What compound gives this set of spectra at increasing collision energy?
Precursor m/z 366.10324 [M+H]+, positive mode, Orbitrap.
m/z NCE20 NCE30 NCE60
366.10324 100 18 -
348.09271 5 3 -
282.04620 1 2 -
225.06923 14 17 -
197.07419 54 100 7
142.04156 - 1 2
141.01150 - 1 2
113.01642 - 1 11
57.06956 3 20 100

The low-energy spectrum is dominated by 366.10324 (C17H21ClN3O2S+), the high-energy spectrum by 57.06956 (C4H9+).
{"fragments": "225.06923 C10H13N2O2S+, 197.07419 C9H13N2OS+, 113.01642 C4H5N2S+, 57.06956 C4H9+", "formula": "C17H20ClN3O2S", "name": "N-(4-{[(3-chloro-4-methylphenyl)carbamoyl]methyl}-1,3-thiazol-2-yl)-2,2-dimethylpropanamide", "smiles": "Cc1ccc(NC(=O)Cc2csc(NC(=O)C(C)(C)C)n2)cc1Cl"}
